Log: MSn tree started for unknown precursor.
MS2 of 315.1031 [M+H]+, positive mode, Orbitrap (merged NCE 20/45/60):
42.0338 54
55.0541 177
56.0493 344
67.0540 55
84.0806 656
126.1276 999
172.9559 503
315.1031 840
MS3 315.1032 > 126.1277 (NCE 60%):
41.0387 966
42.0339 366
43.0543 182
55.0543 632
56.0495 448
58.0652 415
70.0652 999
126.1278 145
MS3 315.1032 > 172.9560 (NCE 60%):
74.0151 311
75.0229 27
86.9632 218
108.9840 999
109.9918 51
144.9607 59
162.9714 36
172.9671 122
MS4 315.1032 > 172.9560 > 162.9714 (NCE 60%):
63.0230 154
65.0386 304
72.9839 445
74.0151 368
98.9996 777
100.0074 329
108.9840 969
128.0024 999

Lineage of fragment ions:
C15H21Cl2N2O+ -(C7H5Cl2NO)-> C8H16N+
C15H21Cl2N2O+ -(C8H18N2)-> C7H3Cl2O+
FORMULA	C15H20Cl2N2O
SMILES	c1(Cl)cccc(Cl)c1C(=O)NC1CCN(C(C)C)CC1
